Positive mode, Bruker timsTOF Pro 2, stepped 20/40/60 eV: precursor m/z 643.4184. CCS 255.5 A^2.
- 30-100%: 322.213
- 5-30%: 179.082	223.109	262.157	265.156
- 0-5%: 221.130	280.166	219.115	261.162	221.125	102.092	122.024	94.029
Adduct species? [2M+H]+. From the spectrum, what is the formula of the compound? C17H27N3O3. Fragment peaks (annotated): 322.213 C17H28N3O3+; 280.166 C14H22N3O3+; 265.156 C14H21N2O3+; 221.130 C12H17N2O2+; 179.082 C9H11N2O2+. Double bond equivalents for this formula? 6. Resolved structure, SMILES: CC(C)Oc1cccnc1C(=O)N1CC(C)N(CCO)C(C)C1. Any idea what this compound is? 2-[(2R,6S)-2,6-dimethyl-4-[3-(propan-2-yloxy)pyridine-2-carbonyl]piperazin-1-yl]ethan-1-ol.
